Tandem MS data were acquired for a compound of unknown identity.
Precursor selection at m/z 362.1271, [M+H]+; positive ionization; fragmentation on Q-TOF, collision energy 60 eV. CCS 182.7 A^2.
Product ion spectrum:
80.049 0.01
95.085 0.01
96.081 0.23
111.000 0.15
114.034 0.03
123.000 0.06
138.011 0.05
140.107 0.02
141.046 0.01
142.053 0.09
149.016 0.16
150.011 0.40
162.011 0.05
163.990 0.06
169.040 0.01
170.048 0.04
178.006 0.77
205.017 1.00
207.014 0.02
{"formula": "C18H20ClN3O3", "smiles": "O=C(O)CCC1CCCN(C(=O)c2c[nH]nc2-c2cccc(Cl)c2)C1"}
